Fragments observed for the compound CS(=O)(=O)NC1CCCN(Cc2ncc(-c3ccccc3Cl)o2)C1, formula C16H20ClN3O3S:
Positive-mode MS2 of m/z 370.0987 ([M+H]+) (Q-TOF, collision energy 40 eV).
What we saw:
MAJOR at m/z 137.016, 191.085.
MODERATE at m/z 84.081 [C5H10N+], 111.092 [C6H11N2+], 192.021 [C10H7ClNO+].
MINOR at m/z 96.081 [C6H10N+], 113.108 [C6H13N2+], 148.044 [C5H10NO2S+], 180.021 [C9H7ClNO+].
CCS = 185.1
